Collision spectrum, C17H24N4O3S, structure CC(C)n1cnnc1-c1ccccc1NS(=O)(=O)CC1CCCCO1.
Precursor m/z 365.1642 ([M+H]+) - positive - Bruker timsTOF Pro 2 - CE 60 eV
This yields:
79.055   0.04
81.070   0.04
104.050   0.13
105.058   0.03
118.053   0.07
118.065   0.03
119.060   0.10
131.061   0.42
133.064   0.06
134.072   0.03
160.075   1.00
173.083   0.04
186.103   0.07
187.098   0.06
201.114   0.15
